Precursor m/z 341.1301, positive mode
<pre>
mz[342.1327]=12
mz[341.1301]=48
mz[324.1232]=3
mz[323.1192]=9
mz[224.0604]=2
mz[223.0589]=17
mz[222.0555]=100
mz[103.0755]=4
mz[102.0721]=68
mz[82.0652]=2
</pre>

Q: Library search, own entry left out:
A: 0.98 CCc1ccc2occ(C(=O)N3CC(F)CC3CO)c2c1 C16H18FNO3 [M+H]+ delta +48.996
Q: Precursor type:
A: [M+H]+
Q: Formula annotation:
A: C19H17FN2O3
Q: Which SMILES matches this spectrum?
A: C(#N)c1ccc(Oc2cccc(C(=O)N3CC(F)CC3CO)c2)cc1
Q: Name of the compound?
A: 4-{3-[(2S,4S)-4-fluoro-2-(hydroxymethyl)pyrrolidine-1-carbonyl]phenoxy}benzonitrile
Q: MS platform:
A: Bruker timsTOF Pro 2
Q: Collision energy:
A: 20 eV
Q: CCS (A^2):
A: 187.1
